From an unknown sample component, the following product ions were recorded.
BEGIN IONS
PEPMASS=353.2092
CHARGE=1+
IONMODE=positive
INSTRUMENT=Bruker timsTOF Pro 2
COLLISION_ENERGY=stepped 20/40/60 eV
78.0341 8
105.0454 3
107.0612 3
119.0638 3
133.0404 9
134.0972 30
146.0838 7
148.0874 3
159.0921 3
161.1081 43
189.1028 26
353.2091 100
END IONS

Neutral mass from [M+H]+: 353.2092 - 1.0073 = 352.2019 Da.
formula_candidates=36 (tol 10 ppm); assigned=C19H24N6O; error=+2.2 ppm; rdbe=11
Product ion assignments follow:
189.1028 C11H13N2O+, loss of C8H12N4
161.1081 C10H13N2+, loss of C9H12N4O
146.0838 C9H10N2+, loss of C10H15N4O
133.0404 C7H5N2O+, loss of C12H20N4
78.0341 C5H4N+, loss of C14H21N5O
Taken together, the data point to c1(C(=O)N2CCN(c3cnccn3)CC2)ccnc(N2CCC(C)C2)c1 (C19H24N6O).
